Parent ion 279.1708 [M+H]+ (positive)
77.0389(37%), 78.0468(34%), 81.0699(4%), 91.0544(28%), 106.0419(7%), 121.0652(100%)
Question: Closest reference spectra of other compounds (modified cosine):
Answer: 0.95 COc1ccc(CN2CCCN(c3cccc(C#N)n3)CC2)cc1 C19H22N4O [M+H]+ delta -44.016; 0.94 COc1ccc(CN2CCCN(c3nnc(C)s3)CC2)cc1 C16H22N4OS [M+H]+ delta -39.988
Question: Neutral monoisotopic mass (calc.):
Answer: 278.1630
Question: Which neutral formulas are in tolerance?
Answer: C8H22N8OS (-0.7 ppm), C15H22N2O3 (+1.7 ppm), C12H23FN2O4 (-2.4 ppm), C13H27O4P (-4.2 ppm), C9H23N6O2P (+5.4 ppm); 12 CHNOPSFCl formulas within 10 ppm
Question: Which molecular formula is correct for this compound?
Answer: C15H22N2O3
Question: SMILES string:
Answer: COc1ccc(CNC(=O)NCCC2CCCO2)cc1
Question: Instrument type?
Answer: Bruker timsTOF Pro 2
Question: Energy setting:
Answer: 60 eV
Question: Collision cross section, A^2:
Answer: 166.3
